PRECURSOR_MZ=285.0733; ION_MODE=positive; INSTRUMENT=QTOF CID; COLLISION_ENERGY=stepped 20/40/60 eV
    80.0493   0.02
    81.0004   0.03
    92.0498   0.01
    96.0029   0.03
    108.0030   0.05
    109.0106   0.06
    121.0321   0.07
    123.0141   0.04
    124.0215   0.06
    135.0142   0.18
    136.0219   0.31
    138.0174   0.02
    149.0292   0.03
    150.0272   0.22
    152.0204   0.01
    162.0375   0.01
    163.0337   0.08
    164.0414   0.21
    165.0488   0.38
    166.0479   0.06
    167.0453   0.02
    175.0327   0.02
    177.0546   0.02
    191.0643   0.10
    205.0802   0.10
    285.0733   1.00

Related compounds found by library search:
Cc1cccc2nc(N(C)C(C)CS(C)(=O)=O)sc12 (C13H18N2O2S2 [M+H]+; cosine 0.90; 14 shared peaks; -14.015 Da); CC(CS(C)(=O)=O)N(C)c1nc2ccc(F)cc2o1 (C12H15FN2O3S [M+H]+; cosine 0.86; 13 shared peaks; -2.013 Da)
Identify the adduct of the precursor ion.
[M+H]+
Determine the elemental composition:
C12H16N2O2S2
For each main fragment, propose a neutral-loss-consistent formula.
165.0488 C8H9N2S+; 164.0414 C8H8N2S+; 136.0219 C7H6NS+
Structure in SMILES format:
CC(CS(C)(=O)=O)N(C)c1nc2ccccc2s1
